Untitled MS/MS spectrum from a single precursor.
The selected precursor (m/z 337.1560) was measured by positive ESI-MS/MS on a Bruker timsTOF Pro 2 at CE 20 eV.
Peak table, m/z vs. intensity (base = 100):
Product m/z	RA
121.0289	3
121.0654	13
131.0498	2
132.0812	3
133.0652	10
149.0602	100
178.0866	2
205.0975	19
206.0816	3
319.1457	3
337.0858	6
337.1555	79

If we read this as [M+H-H2O]+, the neutral should be 337.1560 + 17.0033 = 354.1593 Da.
Candidate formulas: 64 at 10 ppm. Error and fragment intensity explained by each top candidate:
C17H23FN2O5 +0.5 ppm, 100%
C20H22N2O4 +3.8 ppm, 100%
C10H20F2N8O4 +4.9 ppm, 99%
C17H26N2O4S -5.8 ppm, 98%
C15H23ClN6O2 +6.2 ppm, 98%
Coverage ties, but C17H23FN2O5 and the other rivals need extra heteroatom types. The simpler C20H22N2O4 is right (+3.8 ppm; RDBE 11).
Assigned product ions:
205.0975 C11H13N2O2+, loss of C9H8O
149.0602 C9H9O2+, loss of C11H12N2O
133.0652 C9H9O+, loss of C11H12N2O2
132.0812 C9H10N+, loss of C11H11NO3
121.0654 C8H9O+, loss of C12H12N2O2
Fragmentation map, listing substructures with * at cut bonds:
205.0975 *NCC(=O)NC1c2ccccc2CC1O
149.0602 *C(=O)c1ccccc1OCC
133.0652 *C1c2ccccc2CC1O
132.0812 *NC1c2ccccc2CC1*
These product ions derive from CCOc1ccccc1C(=O)NCC(=O)NC1c2ccccc2CC1O, molecular formula C20H22N2O4.
